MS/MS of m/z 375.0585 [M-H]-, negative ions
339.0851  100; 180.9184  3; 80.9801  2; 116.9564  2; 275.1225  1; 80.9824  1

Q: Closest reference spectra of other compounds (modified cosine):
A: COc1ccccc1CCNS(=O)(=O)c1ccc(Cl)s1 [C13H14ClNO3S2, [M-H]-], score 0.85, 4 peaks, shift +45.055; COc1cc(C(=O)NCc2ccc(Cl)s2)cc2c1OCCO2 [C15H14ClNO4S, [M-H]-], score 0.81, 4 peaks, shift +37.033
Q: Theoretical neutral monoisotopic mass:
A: 376.0682
Q: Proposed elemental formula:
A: C15H21ClN2O3S2
Q: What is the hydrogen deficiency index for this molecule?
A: 6
Q: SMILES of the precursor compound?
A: C(CNC(=O)CN(C)S(=O)(=O)c1ccc(Cl)s1)C1=CCCCC1
Q: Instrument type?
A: Bruker timsTOF Pro 2
Q: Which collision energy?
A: 20 eV
Q: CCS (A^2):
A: 185.9
